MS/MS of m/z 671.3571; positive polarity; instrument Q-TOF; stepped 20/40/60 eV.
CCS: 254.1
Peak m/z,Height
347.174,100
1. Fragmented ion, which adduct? [2M+Na]+
2. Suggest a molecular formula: C20H24N2O2
3. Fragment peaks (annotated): 347.174 C20H24N2NaO2+
